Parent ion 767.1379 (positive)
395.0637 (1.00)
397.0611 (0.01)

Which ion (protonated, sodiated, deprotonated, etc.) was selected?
[2M+Na]+
Molecular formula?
C16H12F4N2O4
Instrument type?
Bruker timsTOF Pro 2
Collision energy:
20/40/60 eV combined
CCS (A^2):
245.0
